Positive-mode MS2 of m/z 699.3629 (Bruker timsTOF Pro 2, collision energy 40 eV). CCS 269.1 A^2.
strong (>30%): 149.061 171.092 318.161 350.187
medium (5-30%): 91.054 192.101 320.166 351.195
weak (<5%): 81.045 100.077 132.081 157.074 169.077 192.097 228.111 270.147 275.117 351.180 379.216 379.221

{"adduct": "[2M+H]+", "formula": "C21H23N3O2", "precursor_ion": "C42H47N6O4+", "fragments": "350.187 C21H24N3O2+; 318.161 C20H20N3O+; 149.061 C9H9O2+", "diagnostic_ions": "91.054 = benzyl/tropylium", "groups": "amide, methoxy, benzene ring, pyrazole", "smiles": "COCc1ccc(C(=O)N(C)Cc2cnn(Cc3ccccc3)c2)cc1", "name": "N-[(1-benzyl-1H-pyrazol-4-yl)methyl]-4-(methoxymethyl)-N-methylbenzamide"}
